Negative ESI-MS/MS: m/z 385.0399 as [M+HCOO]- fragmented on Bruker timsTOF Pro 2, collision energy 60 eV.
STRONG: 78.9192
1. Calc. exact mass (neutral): 340.0423
2. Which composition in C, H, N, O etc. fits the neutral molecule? C14H17BrN2O3
3. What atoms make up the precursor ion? C15H18BrN2O5-
4. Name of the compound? N-[(3-bromo-5-methoxyphenyl)methyl]-6-oxopiperidine-3-carboxamide
5. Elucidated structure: COc1cc(Br)cc(CNC(=O)C2CCC(=O)NC2)c1
